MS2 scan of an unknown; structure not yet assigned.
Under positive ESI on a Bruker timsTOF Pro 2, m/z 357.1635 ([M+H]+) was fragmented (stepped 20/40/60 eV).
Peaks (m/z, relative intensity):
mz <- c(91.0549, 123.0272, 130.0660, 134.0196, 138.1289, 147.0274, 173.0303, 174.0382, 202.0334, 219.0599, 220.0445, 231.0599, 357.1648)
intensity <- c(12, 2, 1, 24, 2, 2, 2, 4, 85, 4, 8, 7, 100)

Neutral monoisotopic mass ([M+H]+): 357.1635 - 1.0073 = 356.1562 Da
Only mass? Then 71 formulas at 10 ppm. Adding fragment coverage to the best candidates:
C20H24N2O2S +1.1 ppm, 100%
C15H25ClN6S +3.5 ppm, 95%
C13H21FN8OS +5.4 ppm, 95%
The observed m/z 220.0445 matches C11H10NO2S+, which is contained in C20H24N2O2S and absent from C15H25ClN6S.
Best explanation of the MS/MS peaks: C20H24N2O2S (+1.1 ppm, RDBE 10).
Assigned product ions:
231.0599 C12H11N2OS+, loss of C8H14O
220.0445 C11H10NO2S+, loss of C9H15N
202.0334 C11H8NOS+, loss of C9H17NO
174.0382 C10H8NS+, loss of C10H17NO2
91.0549 C7H7+, loss of C13H18N2O2S; benzyl/tropylium
Fragments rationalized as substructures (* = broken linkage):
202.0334 *C(=O)c1csc(Cc2ccccc2)n1
174.0382 *c1csc(Cc2ccccc2)n1
91.0549 *Cc1ccccc1
Note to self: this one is O=C(c1csc(Cc2ccccc2)n1)N1CCC(C2CCCO2)CC1, C20H24N2O2S.
